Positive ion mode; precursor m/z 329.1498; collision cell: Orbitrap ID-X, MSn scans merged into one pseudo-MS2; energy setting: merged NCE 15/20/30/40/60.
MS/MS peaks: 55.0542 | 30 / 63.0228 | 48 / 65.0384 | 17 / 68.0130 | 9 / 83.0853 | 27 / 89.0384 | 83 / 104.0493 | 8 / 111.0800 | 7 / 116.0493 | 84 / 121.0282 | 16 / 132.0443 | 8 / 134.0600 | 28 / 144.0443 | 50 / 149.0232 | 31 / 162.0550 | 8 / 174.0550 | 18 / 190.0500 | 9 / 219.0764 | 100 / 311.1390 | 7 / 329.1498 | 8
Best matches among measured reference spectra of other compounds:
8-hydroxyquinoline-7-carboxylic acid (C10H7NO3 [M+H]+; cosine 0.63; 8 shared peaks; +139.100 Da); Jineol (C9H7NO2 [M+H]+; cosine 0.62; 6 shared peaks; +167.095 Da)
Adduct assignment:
[M+H]+
Candidate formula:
C18H20N2O4
Exercise: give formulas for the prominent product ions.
219.0764 C11H11N2O3+, 116.0493 C8H6N+, 89.0384 C7H5+
List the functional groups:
amide; benzene ring
Output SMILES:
O=C(CC1CCCC1)NCc1cc(-c2ccc3c(c2)OCO3)on1
